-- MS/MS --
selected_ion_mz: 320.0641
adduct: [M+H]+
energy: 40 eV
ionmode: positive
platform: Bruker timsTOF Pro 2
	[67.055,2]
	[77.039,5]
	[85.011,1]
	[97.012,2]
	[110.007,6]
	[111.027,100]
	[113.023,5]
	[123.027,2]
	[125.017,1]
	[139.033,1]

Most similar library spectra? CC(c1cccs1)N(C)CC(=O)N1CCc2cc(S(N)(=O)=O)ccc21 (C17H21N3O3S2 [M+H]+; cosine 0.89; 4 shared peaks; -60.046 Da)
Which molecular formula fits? C13H13N5OS2
Resolved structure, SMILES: CC(NC(=O)Cn1nnc(-c2cccs2)n1)c1cccs1
